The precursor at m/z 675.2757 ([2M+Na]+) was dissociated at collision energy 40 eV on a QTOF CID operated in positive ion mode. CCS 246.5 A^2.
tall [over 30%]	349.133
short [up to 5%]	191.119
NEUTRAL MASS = 326.1431
FORMULA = C19H19FN2O2
FRAGMENTS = 349.133 C19H19FN2NaO2+
SMILES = CC1CC(=O)N(C)c2ccccc2N1C(=O)Cc1ccccc1F
